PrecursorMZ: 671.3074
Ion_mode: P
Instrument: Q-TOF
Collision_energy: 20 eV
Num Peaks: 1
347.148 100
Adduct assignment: [2M+Na]+
Based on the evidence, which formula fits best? C18H20N4O2
